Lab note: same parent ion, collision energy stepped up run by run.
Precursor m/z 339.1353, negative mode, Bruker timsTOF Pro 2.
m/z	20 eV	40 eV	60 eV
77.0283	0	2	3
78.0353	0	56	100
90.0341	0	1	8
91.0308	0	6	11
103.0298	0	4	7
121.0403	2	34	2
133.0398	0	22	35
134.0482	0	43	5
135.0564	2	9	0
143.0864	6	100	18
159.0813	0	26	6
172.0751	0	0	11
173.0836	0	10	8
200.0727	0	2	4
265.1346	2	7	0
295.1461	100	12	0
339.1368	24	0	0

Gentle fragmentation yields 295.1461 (C18H19N2O2-) as the main ion, while stronger fragmentation makes 78.0353 (C5H4N-) the main ion.
1. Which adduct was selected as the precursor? [M-H]-
2. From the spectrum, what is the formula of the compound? C19H20N2O4
3. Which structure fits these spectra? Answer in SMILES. COc1ccc2c(c1)CCCC2CNC(=O)c1cccc(C(=O)O)n1
